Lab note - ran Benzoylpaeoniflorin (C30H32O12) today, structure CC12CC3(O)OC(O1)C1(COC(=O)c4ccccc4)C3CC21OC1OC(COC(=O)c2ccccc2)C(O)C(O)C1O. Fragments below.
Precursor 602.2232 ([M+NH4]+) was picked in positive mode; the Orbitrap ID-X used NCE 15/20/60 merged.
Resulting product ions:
**above 30% of base peak** 105.033 [C7H5O+], 179.070 [C10H11O3+], 249.076 [C13H13O5+], 267.087 [C13H15O6+]
**5-30%** 79.054 [C6H7+], 81.033 [C5H5O+], 95.049 [C6H7O+], 151.075 [C9H11O2+]
